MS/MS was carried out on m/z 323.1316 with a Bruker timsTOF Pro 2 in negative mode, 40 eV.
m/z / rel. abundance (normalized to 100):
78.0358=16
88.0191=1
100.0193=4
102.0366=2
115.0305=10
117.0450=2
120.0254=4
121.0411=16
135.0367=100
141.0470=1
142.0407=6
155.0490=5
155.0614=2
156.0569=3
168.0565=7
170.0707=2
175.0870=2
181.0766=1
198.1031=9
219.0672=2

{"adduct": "[M-H]-", "neutral_mass": "324.1386", "precursor_ion": "C18H16FN4O-", "fragments": "198.1031 C12H12N3-; 168.0565 C10H6N3-; 135.0367 C7H4FN2-; 121.0411 C6H5N2O-; 115.0305 C7H3N2-", "formula": "C18H17FN4O", "rdbe": "12", "groups": "amide, aniline nitrogen, nitrile, benzene ring, pyridine, piperidine, aryl fluoride", "smiles": "N#Cc1ccc(N2CCCC(NC(=O)c3cccnc3)C2)c(F)c1"}
